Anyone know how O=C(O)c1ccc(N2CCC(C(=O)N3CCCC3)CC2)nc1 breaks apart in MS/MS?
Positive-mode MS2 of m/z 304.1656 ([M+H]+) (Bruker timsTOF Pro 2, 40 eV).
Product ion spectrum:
95.0500=2[C6H7O+] 122.0240=2[C6H4NO2+] 139.0511=5[C6H7N2O2+] 151.0513=100[C7H7N2O2+] 166.1235=6[C10H16NO+] 177.0668=23[C9H9N2O2+] 189.0667=4[C10H9N2O2+] 203.0824=11[C11H11N2O2+] 205.0978=45[C11H13N2O2+] 215.0824=9[C12H11N2O2+] 233.0929=28[C12H13N2O3+]
Ion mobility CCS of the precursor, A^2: 172.6
